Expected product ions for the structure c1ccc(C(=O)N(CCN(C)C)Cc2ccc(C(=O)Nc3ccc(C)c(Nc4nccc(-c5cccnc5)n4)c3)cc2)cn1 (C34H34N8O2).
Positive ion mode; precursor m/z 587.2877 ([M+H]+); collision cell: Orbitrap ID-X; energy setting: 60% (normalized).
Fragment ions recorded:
131.060:32.3
194.096:15.4
221.108:21.0
222.092:100.0
223.099:21.9
238.110:14.8
247.087:46.3
264.113:36.7
265.097:30.8
290.129:15.1
379.143:12.9
394.167:17.6
